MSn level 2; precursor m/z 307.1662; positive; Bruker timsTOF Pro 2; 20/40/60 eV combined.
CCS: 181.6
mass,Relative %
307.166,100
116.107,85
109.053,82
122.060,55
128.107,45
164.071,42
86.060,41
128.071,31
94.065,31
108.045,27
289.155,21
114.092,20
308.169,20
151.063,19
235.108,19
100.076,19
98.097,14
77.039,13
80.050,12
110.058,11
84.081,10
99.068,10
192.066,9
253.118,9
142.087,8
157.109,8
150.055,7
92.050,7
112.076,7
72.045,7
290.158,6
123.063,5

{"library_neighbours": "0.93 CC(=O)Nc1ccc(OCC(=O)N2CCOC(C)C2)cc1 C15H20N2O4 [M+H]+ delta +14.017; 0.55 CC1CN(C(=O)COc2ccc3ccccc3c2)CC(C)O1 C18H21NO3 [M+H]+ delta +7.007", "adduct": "[M+H]+", "neutral_mass": "306.1580", "formula": "C16H22N2O4", "fragments": "164.071 C9H10NO2+, 128.107 C7H14NO+, 128.071 C6H10NO2+, 122.060 C7H8NO+, 116.107 C6H14NO+, 109.053 C6H7NO+, 94.065 C6H8N+, 86.060 C4H8NO+", "groups": "amide; benzene ring; morpholine", "smiles": "CCC1CN(C(=O)COc2ccc(NC(C)=O)cc2)CCO1"}
